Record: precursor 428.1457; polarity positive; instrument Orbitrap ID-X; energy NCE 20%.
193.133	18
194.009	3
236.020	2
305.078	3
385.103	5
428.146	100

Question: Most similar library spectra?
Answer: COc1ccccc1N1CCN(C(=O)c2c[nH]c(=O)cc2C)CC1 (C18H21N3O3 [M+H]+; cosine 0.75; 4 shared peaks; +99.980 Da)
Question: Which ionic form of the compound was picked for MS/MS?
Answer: [M+H]+
Question: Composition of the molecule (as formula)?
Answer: C22H25N3O2S2
Question: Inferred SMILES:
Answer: COc1ccccc1N1CCN(C(=O)CCc2sc(C)nc2-c2cccs2)CC1
